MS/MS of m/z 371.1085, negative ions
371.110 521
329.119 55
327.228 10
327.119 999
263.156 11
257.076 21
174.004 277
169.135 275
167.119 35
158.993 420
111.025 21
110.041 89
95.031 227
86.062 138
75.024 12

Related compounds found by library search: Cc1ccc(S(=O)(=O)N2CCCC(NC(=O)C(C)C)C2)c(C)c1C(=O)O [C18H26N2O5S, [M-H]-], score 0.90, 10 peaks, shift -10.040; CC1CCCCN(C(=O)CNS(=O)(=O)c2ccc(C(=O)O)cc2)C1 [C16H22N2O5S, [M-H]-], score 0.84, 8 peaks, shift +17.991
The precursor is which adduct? [M-H]-
Which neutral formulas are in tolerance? C16H21FN2O5S (+0.7 ppm), C17H23ClFN2O2P (-3.2 ppm), C10H22FN6O4PS (+3.5 ppm), C18H23Cl2FN2O (-3.7 ppm), C15H26ClFO5S (-4.2 ppm); 128 CHNOPSFCl formulas within 10 ppm
What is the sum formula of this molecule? C16H21FN2O5S
Give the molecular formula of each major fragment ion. 327.119 C15H20FN2O3S-, 174.004 C6H5FNO2S-, 158.993 C6H4FO2S-
Q: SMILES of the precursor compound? C1C(NC(=O)C(C)C)CCCN1S(=O)(=O)c1cc(F)cc(C(=O)O)c1
Which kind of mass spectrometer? Bruker timsTOF Pro 2
Energy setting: stepped 20/40/60 eV
CCS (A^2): 179.4
